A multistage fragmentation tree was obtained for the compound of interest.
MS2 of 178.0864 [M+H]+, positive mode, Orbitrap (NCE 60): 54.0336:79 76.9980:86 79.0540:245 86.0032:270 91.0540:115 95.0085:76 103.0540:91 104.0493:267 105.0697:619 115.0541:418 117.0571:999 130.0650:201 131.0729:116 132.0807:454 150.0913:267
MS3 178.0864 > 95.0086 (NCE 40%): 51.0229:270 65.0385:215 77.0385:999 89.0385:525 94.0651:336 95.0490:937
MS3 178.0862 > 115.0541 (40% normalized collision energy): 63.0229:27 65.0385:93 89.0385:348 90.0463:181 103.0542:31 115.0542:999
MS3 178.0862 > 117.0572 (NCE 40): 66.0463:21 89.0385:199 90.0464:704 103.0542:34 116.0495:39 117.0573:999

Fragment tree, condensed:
C10H12NO2+ -(CH5NO2)-> C9H7+
C10H12NO2+ -(C2H5O2)-> C8H7N+
Neutral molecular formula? C10H11NO2. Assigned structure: O=C(O)c1ccc2c(n1)CCCC2. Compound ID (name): 5,6,7,8-tetrahydroquinoline-2-carboxylic acid.
